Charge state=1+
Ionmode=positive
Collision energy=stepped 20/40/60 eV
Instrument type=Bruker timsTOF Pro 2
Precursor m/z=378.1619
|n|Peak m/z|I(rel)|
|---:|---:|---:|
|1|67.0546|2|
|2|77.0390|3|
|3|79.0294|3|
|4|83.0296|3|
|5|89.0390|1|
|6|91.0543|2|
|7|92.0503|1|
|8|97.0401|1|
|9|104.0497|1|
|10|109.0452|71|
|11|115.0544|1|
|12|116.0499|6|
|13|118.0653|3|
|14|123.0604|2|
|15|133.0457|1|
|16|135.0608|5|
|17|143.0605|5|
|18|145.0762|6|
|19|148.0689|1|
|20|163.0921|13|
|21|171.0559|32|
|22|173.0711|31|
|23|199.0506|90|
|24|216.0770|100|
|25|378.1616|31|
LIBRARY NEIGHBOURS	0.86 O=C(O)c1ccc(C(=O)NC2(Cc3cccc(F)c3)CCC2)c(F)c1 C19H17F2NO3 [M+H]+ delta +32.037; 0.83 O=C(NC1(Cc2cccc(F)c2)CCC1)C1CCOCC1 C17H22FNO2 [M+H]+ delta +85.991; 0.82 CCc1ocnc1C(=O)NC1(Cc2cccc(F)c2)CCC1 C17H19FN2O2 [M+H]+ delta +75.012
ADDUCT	[M+H]+
NEUTRAL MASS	377.1540
FORMULA	C22H20FN3O2
FRAGMENTS	216.0770 C11H10N3O2+, 199.0506 C11H7N2O2+, 173.0711 C10H9N2O+, 163.0921 C11H12F+, 145.0762 C9H9N2+, 135.0608 C9H8F+, 116.0499 C8H6N+, 109.0452 C7H6F+
RDBE	14
SMILES	c1cc(Oc2cnccn2)cc(C(=O)NC2(Cc3cccc(F)c3)CCC2)c1
